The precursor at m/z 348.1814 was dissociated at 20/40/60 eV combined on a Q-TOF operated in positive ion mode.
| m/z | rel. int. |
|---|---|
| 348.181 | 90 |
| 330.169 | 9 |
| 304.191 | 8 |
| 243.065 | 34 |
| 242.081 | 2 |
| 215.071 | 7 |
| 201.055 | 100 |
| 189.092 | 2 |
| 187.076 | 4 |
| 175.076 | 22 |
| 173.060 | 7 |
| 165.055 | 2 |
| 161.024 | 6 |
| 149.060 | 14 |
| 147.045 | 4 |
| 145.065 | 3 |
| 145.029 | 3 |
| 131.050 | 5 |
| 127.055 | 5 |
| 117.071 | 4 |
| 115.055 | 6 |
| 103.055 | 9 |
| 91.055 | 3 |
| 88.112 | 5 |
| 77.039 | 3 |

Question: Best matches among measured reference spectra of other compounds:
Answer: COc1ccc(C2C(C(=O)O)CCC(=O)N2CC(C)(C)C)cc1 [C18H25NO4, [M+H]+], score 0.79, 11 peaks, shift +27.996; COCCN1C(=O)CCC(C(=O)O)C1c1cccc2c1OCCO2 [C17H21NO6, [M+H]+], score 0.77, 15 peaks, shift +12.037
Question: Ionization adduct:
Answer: [M+H]+
Question: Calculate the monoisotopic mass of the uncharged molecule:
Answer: 347.1733
Question: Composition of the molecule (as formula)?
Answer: C19H25NO5
Question: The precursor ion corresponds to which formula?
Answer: C19H26NO5+
Question: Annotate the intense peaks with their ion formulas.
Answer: 330.169 C19H24NO4+; 304.191 C18H26NO3+; 243.065 C14H11O4+; 215.071 C13H11O3+; 201.055 C12H9O3+; 175.076 C11H11O2+; 149.060 C9H9O2+; 103.055 C8H7+
Question: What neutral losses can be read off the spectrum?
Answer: H2O (water) to 330.169; CO2 (carbon dioxide) to 304.191
Question: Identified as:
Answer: 2-(2,3-dihydro-1,4-benzodioxin-5-yl)-1-(2,2-dimethylpropyl)-6-oxopiperidine-3-carboxylic acid
Question: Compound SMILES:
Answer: CC(C)(C)CN1C(=O)CCC(C(=O)O)C1c1cccc2c1OCCO2
